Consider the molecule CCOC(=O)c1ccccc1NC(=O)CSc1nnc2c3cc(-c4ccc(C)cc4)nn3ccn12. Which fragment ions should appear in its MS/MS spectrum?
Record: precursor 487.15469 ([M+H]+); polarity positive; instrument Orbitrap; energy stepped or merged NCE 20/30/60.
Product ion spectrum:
322.07531 | 100 <C16H12N5OS+>; 441.11193 | 42 <C23H17N6O2S+>; 252.05919 | 29; 487.15334 | 25 <C25H23N6O3S+>; 250.10885 | 23 <C14H12N5+>; 280.06534 | 18 <C14H10N5S+>; 237.03573 | 16; 281.07322 | 14; 223.09799 | 11; 294.08117 | 11 <C15H12N5S+>; 148.03920 | 11 <C8H6NO2+>; 192.01133 | 10 <C9H6NO2S+>
